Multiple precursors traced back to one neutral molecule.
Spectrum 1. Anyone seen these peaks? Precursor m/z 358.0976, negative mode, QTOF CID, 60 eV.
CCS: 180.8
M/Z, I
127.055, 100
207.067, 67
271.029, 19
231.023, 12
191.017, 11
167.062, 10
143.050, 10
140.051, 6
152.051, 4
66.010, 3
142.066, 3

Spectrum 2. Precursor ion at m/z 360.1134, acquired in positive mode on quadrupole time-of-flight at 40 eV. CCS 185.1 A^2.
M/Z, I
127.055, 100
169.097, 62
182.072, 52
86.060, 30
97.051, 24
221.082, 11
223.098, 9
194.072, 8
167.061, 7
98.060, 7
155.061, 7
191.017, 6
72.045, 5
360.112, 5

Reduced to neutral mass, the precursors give 359.1049 from 358.0976 as [M-H]-, 359.1061 from 360.1134 as [M+H]+.
- Neutral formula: C16H17N5O3S
- Major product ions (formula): from the [M+H]+ precursor, 191.017 C10H7O2S+; 127.055 C10H7+; 97.051 C3H5N4+; 86.060 C4H8NO+; 72.045 C3H6NO+
- Which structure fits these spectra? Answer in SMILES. CN(C)C(=O)Cn1cnc(NS(=O)(=O)c2cccc3ccccc23)n1
